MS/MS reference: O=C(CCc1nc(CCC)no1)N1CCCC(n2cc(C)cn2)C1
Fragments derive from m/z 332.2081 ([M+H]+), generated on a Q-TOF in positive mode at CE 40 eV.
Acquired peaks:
[mz:84.0810 ab:100, mz:85.0763 ab:65, mz:86.0605 ab:15, mz:125.0348 ab:38, mz:138.0916 ab:11, mz:139.0869 ab:42, mz:166.0869 ab:9, mz:167.0816 ab:13]
